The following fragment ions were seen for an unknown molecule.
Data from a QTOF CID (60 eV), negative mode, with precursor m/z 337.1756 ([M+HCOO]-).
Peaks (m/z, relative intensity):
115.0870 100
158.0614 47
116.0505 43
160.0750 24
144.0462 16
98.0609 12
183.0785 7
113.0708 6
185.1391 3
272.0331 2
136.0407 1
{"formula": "C16H24N2O3", "smiles": "CCC(NC(=O)CC(C)c1ccccc1OC)C(=O)NC"}
